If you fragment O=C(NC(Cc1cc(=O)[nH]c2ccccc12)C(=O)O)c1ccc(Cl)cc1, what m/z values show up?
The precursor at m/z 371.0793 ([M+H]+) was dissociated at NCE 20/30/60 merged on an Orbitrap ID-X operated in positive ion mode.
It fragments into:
above 30% of base peak: 138.994 [C7H4ClO+] 170.060 [C11H8NO+] 216.065 [C12H10NO3+] | 5-30%: 129.010 139.006 142.065 [C10H8N+] 154.065 [C11H8N+] 180.044 [C12H6NO+] 198.055 [C12H8NO2+] 371.079 [C19H16ClN2O4+] | below 5%: 115.054 152.049 [C11H6N+] 156.021 [C7H7ClNO+] 159.068 171.068 172.076 [C11H10NO+] 187.086 [C11H11N2O+]
